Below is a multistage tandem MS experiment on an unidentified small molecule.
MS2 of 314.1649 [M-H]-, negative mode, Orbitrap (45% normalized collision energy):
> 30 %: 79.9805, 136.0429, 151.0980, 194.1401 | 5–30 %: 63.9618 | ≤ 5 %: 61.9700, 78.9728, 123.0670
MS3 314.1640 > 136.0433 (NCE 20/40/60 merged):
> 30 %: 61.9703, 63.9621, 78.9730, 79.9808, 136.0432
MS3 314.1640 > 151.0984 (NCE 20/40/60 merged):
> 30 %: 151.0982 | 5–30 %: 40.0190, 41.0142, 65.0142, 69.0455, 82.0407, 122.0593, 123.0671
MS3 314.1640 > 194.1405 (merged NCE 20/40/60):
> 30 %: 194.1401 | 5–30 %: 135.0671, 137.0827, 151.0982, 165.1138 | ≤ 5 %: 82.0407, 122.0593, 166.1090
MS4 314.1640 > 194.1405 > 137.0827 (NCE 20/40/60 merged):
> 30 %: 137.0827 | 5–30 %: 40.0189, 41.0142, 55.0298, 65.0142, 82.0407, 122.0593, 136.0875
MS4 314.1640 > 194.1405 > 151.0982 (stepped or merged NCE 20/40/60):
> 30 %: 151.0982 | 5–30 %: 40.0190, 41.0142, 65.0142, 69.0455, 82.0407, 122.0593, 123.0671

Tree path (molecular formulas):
C13H24N5O2S- -(C9H14N4)-> C4H10NO2S-
C13H24N5O2S- -(C6H13NO2S)-> C7H11N4-
C13H24N5O2S- -(C4H8O2S)-> C9H16N5- -(C3H7N)-> C6H9N4-
C13H24N5O2S- -(C4H8O2S)-> C9H16N5- -(C2H5N)-> C7H11N4-
FORMULA	C13H25N5O2S
SMILES	CCCCS(=O)(=O)NCCNc1cc(NCC)nc(C)n1
